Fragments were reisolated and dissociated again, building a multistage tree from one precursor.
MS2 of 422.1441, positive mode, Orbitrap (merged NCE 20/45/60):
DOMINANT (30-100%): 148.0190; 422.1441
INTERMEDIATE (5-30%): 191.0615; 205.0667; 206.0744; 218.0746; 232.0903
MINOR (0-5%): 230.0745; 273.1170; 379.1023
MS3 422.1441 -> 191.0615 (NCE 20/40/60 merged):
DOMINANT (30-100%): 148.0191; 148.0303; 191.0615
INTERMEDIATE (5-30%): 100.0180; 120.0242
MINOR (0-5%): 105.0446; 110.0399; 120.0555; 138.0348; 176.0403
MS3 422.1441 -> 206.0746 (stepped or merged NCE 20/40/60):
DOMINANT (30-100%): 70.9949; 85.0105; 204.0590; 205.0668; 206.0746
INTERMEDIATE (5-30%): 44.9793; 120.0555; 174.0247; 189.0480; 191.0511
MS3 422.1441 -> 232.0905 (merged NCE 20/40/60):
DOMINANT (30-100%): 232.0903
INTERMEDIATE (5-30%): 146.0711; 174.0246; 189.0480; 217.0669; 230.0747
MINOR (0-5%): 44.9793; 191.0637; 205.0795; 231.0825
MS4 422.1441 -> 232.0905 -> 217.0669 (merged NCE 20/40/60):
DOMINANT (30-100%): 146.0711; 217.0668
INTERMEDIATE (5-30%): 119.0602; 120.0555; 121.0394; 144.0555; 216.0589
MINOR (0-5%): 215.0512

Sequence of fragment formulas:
C22H21FN5OS+ -(C12H13N3S)-> C10H8FN2O+
C22H21FN5OS+ -(C12H9FN2O)-> C10H12N3S+
C22H21FN5OS+ -(C10H7FN2O)-> C12H14N3S+ -(CH3)-> C11H11N3S+
What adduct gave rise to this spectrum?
[M+H]+
Deduce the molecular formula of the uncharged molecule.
C22H20FN5OS
Annotation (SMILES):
CCc1csc(-c2ccc(N3CCN(C(=O)c4ccc(C#N)cc4F)CC3)nc2)n1
Identify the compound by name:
4-({4-[5-(4-ETHYL-1,3-THIAZOL-2-YL)-2-PYRIDYL]PIPERAZINO}CARBONYL)-3-FLUOROBENZONITRILE
